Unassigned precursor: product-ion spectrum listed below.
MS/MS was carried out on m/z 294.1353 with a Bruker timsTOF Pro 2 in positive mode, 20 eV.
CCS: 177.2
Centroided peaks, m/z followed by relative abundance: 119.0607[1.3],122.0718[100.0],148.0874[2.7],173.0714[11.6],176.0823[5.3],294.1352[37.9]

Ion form [M+H]+; neutral M computed as 294.1353 - 1.0073 = 293.1280.
Filtering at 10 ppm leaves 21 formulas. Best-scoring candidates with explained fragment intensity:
C16H15N5O +1.2 ppm, 100%
C13H16FN5O2 -2.7 ppm, 100%
C14H20N3O2P -4.4 ppm, 100%
C11H15F4N5 +5.7 ppm, 100%
Coverage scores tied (C16H15N5O, C11H15F4N5); formula set to C16H15N5O (+1.2 ppm, RDBE 12).
Fragment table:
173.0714 C10H9N2O+, loss of C6H7N3
122.0718 C6H8N3+, loss of C10H8N2O
All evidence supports C16H15N5O with the connectivity Cc1ccnc(N2CC(c3nc(-c4ccccc4)no3)C2)n1.
